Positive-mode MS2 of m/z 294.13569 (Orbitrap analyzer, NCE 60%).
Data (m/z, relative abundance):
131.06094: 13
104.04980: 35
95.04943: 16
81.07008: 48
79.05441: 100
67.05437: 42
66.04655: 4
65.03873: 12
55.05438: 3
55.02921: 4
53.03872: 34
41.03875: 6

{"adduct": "[M+H]+", "neutral_mass": "293.1277", "formula": "C16H15N5O", "fragments": "131.06094 C8H7N2+; 81.07008 C6H9+; 79.05441 C6H7+; 67.05437 C5H7+; 53.03872 C4H5+", "rdbe": "12", "groups": "benzene ring", "smiles": "c1ccc(-c2n[nH]nc2-c2noc(C3CC4(CC4)C3)n2)cc1"}
